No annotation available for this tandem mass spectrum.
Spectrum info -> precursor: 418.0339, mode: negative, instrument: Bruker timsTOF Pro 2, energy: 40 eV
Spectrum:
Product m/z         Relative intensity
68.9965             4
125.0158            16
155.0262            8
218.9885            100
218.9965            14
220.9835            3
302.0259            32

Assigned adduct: [M+HCOO]-. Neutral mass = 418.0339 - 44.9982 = 373.0357 Da.
166 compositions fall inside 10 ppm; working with C13H15ClF3NO4S (-1.5 ppm; RDBE 5).
Reading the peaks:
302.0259 C12H13ClNO4S-, loss of C2H3F3O2
218.9885 C8H8ClO3S-, loss of C6H8F3NO3
155.0262 C8H8ClO-, loss of C6H8F3NO5S
125.0158 C7H6Cl-, loss of C7H10F3NO6S
68.9965 CF3-, loss of C13H16ClNO6S
Assign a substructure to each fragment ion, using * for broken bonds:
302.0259 *C1(O)CCN(S(=O)(=O)c2cc(Cl)c(OC)cc2C)C1
218.9885 *S(=O)(=O)c1cc(Cl)c(OC)cc1C
155.0262 *c1cc(Cl)c(OC)cc1C
125.0158 *c1cc(Cl)c(*)cc1C
The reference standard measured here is 1-(5-chloro-4-methoxy-2-methylbenzenesulfonyl)-3-(trifluoromethyl)pyrrolidin-3-ol, C13H15ClF3NO4S, COc1cc(C)c(S(=O)(=O)N2CCC(O)(C(F)(F)F)C2)cc1Cl.
